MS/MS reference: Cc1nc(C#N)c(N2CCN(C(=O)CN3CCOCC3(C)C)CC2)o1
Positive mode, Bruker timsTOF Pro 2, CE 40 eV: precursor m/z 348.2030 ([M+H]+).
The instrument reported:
{"msms": [
  {"Mz": 72.0459, "rel_int": 3},
  {"Mz": 84.0820, "rel_int": 3},
  {"Mz": 86.0610, "rel_int": 5},
  {"Mz": 97.0772, "rel_int": 3},
  {"Mz": 100.1129, "rel_int": 2},
  {"Mz": 128.1079, "rel_int": 81},
  {"Mz": 136.0877, "rel_int": 4},
  {"Mz": 162.0667, "rel_int": 3},
  {"Mz": 164.0832, "rel_int": 2},
  {"Mz": 177.1128, "rel_int": 2},
  {"Mz": 178.0986, "rel_int": 3},
  {"Mz": 189.0784, "rel_int": 2},
  {"Mz": 190.0864, "rel_int": 3},
  {"Mz": 193.1093, "rel_int": 21},
  {"Mz": 205.1093, "rel_int": 100},
  {"Mz": 276.1463, "rel_int": 25},
  {"Mz": 348.2039, "rel_int": 4}
]}
